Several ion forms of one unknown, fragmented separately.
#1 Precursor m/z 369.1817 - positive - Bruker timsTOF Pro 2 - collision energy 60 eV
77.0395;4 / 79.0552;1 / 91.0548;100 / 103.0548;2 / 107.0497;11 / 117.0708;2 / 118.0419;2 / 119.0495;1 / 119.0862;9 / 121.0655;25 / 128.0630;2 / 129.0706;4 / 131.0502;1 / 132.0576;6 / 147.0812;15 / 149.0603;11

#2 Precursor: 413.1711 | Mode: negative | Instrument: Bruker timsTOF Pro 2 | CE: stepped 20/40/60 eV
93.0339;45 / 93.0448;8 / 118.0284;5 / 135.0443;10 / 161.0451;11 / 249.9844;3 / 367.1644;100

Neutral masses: 368.1744 from 369.1817 as [M+H]+, 368.1729 from 413.1711 as [M+HCOO]-.
{"formula": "C21H24N2O4", "fragments": "from the [M+HCOO]- precursor, 367.1644 C21H23N2O4-; 135.0443 C8H7O2-; 118.0284 C7H4NO-; 93.0448 C5H5N2-; 93.0339 C6H5O-", "smiles": "COC(=O)c1ccc(CN(C)C(=O)NC2CC(C)Oc3ccccc32)cc1"}
